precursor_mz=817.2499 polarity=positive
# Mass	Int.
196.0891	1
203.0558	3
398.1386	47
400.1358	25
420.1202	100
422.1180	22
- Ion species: [2M+Na]+
- What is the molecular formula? C20H20ClN5O2
- Elucidated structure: O=C(CCc1nc(-c2ncccn2)no1)N1CCCC1Cc1ccccc1Cl
- Instrument: Bruker timsTOF Pro 2
- Energy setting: stepped 20/40/60 eV
- CCS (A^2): 261.2
